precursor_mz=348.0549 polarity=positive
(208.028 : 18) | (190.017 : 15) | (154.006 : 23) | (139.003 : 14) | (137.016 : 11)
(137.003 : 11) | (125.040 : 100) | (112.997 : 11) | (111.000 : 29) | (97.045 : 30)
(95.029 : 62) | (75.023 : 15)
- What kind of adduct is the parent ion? [M+H]+
- From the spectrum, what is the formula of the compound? C16H11ClFN3O3
- Composition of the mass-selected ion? C16H12ClFN3O3+
- Annotate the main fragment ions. 208.028 C9H7ClN3O+; 125.040 C7H6FO+; 111.000 C6H4Cl+; 97.045 C6H6F+; 95.029 C6H4F+
- Mass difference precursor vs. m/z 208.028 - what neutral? C7H5FO2
- Present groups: amide; benzene ring; aryl fluoride; aryl chloride
- Compound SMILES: O=C(COc1ccc(F)cc1)Nc1nonc1-c1ccc(Cl)cc1
- Proper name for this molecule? N-[4-(4-chlorophenyl)-1,2,5-oxadiazol-3-yl]-2-(4-fluorophenoxy)acetamide
- Instrument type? Bruker timsTOF Pro 2
- Collision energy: stepped 20/40/60 eV
- Collision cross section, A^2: 175.8
